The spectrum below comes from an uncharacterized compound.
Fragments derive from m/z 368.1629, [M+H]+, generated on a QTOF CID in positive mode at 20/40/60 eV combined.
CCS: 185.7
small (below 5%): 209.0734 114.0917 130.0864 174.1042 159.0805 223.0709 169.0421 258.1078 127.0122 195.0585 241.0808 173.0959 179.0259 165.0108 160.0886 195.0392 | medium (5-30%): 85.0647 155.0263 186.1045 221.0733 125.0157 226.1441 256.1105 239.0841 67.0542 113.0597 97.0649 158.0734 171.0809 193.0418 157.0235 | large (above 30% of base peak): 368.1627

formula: C19H26ClNO4
smiles: Clc1ccc(OC)c(C2(CNC(=O)C3CCOCC3)CCOCC2)c1
